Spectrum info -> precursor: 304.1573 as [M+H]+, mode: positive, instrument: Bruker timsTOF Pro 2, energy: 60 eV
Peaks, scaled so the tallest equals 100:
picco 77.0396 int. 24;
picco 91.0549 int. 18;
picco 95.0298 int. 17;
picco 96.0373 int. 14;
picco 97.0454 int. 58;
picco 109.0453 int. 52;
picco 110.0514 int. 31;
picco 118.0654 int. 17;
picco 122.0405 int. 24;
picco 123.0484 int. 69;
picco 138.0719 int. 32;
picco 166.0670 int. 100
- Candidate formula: C15H18FN5O
- Structure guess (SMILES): Cc1nnc(NC(=O)c2ccc(N(C)C)cc2F)n1C1CC1
- Which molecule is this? N-(4-cyclopropyl-5-methyl-4H-1,2,4-triazol-3-yl)-4-(dimethylamino)-2-fluorobenzamide
